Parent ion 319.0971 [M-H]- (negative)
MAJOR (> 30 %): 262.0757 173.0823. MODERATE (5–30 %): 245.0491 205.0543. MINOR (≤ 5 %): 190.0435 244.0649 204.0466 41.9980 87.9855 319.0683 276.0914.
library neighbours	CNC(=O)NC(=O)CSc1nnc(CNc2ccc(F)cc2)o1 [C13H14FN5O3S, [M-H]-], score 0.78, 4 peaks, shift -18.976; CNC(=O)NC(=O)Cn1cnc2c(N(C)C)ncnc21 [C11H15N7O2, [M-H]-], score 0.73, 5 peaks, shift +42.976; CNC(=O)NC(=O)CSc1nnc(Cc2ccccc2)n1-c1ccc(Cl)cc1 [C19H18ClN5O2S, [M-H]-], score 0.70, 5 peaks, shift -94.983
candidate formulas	C10H20ClF3N4S (-1.7 ppm), C21H17FS (+2.7 ppm), C13H16N6O2S (-3.6 ppm), C11H10F2N10 (-4.4 ppm); 33 CHNOPSFCl formulas within 5 ppm
formula	C13H16N6O2S
precursor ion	C13H15N6O2S-
fragments	262.0757 C11H12N5OS-; 245.0491 C11H9N4OS-; 244.0649 C11H10N5S-; 205.0543 C9H9N4S-; 190.0435 C9H8N3S-
rdbe	9
smiles	CNC(=O)NC(=O)CSc1nnc(-c2ccc(C)cc2)n1N
instrument	Orbitrap ID-X
collision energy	20% (normalized)
